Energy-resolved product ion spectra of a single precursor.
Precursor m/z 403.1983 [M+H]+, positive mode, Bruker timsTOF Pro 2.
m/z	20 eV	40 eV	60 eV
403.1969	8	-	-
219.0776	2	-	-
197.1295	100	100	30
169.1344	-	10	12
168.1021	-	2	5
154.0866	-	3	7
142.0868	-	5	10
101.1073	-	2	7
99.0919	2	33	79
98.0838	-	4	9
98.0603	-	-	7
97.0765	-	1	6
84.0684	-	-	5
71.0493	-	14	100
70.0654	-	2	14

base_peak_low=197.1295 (C10H17N2O2+); base_peak_high=71.0493 (C4H7O+)
Give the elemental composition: C20H26N4O5
Proposed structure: COc1ccc(OCc2noc(CN3CCN(C(=O)C4CCCO4)CC3)n2)cc1
Which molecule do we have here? 1-({3-[(4-methoxyphenoxy)methyl]-1,2,4-oxadiazol-5-yl}methyl)-4-(oxolane-2-carbonyl)piperazine
